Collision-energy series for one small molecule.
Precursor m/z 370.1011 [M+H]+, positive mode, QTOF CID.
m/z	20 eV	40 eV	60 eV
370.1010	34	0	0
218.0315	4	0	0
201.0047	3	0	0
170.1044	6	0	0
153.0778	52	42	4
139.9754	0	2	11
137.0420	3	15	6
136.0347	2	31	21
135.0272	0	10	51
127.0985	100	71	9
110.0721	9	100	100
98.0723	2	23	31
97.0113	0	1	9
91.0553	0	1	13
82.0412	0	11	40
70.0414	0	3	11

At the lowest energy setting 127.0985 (C5H11N4+) is the base peak; at the highest, 110.0721 (C5H8N3+) is.
formula	C14H19N5O3S2
smiles	c1(CNC(=O)NC2CC(C)S(=O)(=O)c3sccc32)ncnn1CC
